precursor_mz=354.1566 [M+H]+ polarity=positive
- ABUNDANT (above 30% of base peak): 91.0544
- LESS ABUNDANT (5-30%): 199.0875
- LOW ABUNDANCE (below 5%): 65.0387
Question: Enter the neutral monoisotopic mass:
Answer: 353.1488
Question: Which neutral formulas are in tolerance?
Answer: C18H19N5O3 (+1.5 ppm), C16H21F2N5S (+2.1 ppm), C13H17F2N9O (-8.7 ppm), C18H24FNO3S (+9.1 ppm); 53 CHNOPSFCl formulas within 10 ppm
Question: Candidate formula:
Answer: C18H19N5O3
Question: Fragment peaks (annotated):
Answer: 199.0875 C12H11N2O+; 91.0544 C7H7+
Question: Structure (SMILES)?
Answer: Cc1c(C(=O)N2CCC3(C2)NC(=O)NC3=O)cnn1Cc1ccccc1
Question: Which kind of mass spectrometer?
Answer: Bruker timsTOF Pro 2
Question: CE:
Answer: 40 eV
Question: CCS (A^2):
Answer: 189.0
